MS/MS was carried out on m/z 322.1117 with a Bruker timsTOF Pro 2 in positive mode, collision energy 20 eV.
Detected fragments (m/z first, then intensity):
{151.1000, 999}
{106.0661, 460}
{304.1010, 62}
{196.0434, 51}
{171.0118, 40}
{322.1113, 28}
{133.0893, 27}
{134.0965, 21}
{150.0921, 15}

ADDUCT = [M+H]+
NEUTRAL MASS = 321.1035
FORMULA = C16H19NO4S
FRAGMENTS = 304.1010 C16H18NO3S+; 196.0434 C9H10NO2S+; 171.0118 C7H7O3S+; 151.1000 C9H13NO+; 106.0661 C7H8N+
NAME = N-(2-hydroxypropyl)-2-methoxy-N-phenylbenzene-1-sulfonamide
SMILES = COc1ccccc1S(=O)(=O)N(CC(C)O)c1ccccc1
